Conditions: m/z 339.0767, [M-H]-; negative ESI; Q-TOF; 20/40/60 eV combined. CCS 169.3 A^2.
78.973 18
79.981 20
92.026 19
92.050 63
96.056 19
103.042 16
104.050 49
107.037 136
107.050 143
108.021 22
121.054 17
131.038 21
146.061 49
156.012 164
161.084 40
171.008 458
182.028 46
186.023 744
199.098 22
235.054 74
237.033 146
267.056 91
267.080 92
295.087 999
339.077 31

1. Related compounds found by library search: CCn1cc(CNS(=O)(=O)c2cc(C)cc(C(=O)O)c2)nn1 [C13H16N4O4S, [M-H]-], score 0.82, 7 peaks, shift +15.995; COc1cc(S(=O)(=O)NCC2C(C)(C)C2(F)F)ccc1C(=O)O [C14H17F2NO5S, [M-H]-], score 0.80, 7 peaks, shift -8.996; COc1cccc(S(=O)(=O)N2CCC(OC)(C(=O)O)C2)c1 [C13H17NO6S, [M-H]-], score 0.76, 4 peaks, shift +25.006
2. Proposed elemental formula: C13H16N4O5S
3. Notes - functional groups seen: carboxylic acid, methoxy, sulfonamide, benzene ring
4. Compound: 5-{[(1-ethyl-1H-1,2,3-triazol-4-yl)methyl]sulfamoyl}-2-methoxybenzoic acid
5. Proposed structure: CCn1cc(CNS(=O)(=O)c2ccc(OC)c(C(=O)O)c2)nn1
